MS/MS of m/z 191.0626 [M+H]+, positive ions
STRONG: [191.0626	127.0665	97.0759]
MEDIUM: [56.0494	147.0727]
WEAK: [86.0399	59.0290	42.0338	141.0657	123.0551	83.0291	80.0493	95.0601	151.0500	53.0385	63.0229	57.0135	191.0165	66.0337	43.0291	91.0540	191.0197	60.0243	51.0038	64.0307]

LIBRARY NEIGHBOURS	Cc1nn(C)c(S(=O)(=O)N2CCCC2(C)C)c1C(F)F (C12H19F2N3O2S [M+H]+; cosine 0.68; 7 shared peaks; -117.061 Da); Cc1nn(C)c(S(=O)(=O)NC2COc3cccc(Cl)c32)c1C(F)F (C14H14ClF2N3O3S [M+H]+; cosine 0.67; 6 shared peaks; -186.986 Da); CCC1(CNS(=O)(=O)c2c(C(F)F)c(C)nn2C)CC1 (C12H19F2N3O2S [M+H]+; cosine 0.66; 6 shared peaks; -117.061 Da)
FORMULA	C7H8F2N2O2
FRAGMENTS	147.0727 C6H9F2N2+; 141.0657 C6H9N2O2+; 127.0665 C6H8FN2+; 123.0551 C6H7N2O+; 97.0759 C5H9N2+
SMILES	Cc1nn(C)c(C(F)F)c1C(=O)O
NAME	5-(difluoromethyl)-1,3-dimethyl-1H-pyrazole-4-carboxylic acid
INSTRUMENT	Orbitrap ID-X, MSn scans merged into one pseudo-MS2
COLLISION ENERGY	NCE 20/40/45/60 merged
